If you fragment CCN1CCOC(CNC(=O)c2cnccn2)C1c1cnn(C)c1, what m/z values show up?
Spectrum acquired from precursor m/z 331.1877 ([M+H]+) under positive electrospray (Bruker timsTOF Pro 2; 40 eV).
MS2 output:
(72.080 | 1.00) <C4H10N+>
(109.076 | 0.84) <C6H9N2+>
(95.061 | 0.82) <C5H7N2+>
(121.076 | 0.54) <C7H9N2+>
(137.072 | 0.34) <C7H9N2O+>
(125.071 | 0.29) <C6H9N2O+>
(208.144 | 0.29) <C11H18N3O+>
(126.091 | 0.24) <C7H12NO+>
Collision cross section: 179.0
